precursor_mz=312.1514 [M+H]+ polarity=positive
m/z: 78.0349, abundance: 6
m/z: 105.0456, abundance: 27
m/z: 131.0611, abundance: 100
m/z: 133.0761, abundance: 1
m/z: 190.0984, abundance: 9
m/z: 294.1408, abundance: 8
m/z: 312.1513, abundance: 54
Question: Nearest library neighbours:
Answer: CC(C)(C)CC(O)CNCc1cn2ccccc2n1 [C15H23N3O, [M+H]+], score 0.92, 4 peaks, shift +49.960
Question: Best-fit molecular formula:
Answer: C18H18FN3O
Question: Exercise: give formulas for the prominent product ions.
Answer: 294.1408 C18H17FN3+, 190.0984 C10H12N3O+
Question: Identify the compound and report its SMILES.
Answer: OC1CC(c2ccc(F)cc2)N(Cc2cn3ccccc3n2)C1
Question: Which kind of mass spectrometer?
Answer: Bruker timsTOF Pro 2
Question: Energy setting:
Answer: 20/40/60 eV combined
Question: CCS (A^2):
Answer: 170.5
